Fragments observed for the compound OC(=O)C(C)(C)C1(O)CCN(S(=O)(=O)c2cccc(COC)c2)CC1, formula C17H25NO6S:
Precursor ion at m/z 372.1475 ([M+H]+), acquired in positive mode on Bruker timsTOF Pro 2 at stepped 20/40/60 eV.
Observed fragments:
strong (>30%): 89.0392 [C7H5+] 308.1320 [C16H22NO3S+]
medium (5-30%): 80.0500 [C5H6N+] 91.0548 [C7H7+] 121.0652 [C8H9O+] 122.0970 [C8H12N+] 185.0271 [C8H9O3S+] 214.0539 [C9H12NO3S+] 294.1160 [C15H20NO3S+]
weak (<5%): 77.0392 [C6H5+] 107.0737 149.0708 155.0163 [C7H7O2S+] 276.1053 [C15H18NO2S+] 322.1112 [C16H20NO4S+] 354.1388 [C17H24NO5S+]
